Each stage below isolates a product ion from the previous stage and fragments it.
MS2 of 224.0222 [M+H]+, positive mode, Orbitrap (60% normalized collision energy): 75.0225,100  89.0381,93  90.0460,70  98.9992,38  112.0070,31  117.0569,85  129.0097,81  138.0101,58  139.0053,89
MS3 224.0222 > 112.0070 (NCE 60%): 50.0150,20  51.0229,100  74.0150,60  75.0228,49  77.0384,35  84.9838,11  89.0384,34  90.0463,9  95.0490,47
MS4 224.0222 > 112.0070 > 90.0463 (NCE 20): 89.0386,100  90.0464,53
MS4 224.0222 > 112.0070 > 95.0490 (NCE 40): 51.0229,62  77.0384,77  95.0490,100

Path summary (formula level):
C9H7ClN3O2+ -(C3H2N3O2)-> C6H5Cl+
Question: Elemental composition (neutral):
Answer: C9H6ClN3O2
Question: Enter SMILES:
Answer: O=C(O)c1cnnn1-c1ccccc1Cl
